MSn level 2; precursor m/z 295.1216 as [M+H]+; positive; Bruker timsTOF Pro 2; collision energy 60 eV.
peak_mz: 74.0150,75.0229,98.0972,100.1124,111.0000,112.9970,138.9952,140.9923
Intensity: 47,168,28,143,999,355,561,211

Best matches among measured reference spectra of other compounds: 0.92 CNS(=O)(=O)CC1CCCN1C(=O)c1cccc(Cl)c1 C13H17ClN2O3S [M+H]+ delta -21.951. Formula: C15H19ClN2O2. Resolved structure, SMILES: O=C(NCC(=O)N1CCCCCC1)c1ccc(Cl)cc1.
